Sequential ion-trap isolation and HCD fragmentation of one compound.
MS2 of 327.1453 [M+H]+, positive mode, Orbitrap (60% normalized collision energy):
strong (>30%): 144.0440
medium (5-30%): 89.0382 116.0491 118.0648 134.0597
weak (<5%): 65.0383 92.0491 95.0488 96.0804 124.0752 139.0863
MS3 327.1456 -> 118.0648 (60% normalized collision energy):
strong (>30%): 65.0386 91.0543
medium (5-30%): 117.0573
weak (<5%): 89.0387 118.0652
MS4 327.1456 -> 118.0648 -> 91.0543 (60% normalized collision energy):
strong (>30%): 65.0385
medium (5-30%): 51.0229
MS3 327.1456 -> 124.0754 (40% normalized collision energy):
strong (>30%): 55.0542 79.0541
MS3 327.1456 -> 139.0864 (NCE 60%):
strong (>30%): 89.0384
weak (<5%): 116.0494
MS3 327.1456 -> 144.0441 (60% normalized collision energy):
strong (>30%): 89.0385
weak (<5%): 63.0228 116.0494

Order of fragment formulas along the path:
C17H19N4O3+ -(C9H11N3O3)-> C8H8N+ -(CHN)-> C7H7+
C17H19N4O3+ -(C10H9N3O2)-> C7H10NO+
C17H19N4O3+ -(C10H8N2O2)-> C7H11N2O+
C17H19N4O3+ -(C8H13N3O2)-> C9H6NO+
Formula	C17H18N4O3
Smiles	O=C1NC(=O)C2(CCCCC2NC(=O)c2cc3ccccc3[nH]2)N1
